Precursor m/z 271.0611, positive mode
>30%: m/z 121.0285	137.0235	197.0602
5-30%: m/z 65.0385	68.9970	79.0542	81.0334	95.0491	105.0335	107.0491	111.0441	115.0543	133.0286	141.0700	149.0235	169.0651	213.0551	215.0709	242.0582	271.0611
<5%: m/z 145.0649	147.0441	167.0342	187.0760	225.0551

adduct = [M+H]+
formula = C15H10O5
np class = Shikimates and Phenylpropanoids / Flavonoids
smiles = O=c1c(O)c(-c2ccc(O)cc2)oc2cc(O)ccc12
name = 3,7,4'-Trihydroxyflavone
main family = Fabaceae
instrument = Orbitrap ID-X
collision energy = NCE 60%
